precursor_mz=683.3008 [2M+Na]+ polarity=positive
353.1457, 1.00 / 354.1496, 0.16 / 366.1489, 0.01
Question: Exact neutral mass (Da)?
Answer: 330.1555
Question: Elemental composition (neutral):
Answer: C16H21F3N2O2
Question: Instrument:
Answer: Bruker timsTOF Pro 2
Question: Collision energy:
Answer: 40 eV
Question: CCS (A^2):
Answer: 252.8
